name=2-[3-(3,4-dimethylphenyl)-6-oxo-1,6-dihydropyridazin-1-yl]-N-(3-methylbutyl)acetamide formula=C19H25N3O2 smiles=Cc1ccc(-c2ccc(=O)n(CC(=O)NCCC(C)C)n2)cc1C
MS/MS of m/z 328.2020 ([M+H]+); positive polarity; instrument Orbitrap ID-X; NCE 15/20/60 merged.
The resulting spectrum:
142.0780  3%, 156.0811  4%, 158.0967  5%,
170.0842  3% C11H10N2+, 174.0918  3%, 185.1078  15% C12H13N2+,
186.0918  3%, 197.0714  2% C12H9N2O+, 198.0793  10% C12H10N2O+,
213.1025  37% C13H13N2O+, 241.0970  100% C14H13N2O2+, 328.2019  9% C19H26N3O2+
